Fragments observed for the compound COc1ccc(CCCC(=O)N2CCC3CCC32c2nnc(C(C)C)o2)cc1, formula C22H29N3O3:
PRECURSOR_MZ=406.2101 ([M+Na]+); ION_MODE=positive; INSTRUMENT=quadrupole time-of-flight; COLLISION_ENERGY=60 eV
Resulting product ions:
strong (>30%): 96.082 [C6H10N+]
medium (5-30%): 135.051 213.092 [C14H13O2+] 278.153 [C17H21NNaO+] 325.109
